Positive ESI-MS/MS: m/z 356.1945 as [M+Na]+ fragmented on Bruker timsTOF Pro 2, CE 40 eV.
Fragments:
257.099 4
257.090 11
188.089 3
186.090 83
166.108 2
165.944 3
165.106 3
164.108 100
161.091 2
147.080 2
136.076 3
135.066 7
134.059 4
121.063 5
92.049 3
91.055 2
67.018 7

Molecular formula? C18H27N3O3. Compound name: 1-cyclohexyl-3-{2-[(2-ethoxyphenyl)amino]propanoyl}urea. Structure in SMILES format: CCOc1ccccc1NC(C)C(=O)NC(=O)NC1CCCCC1.
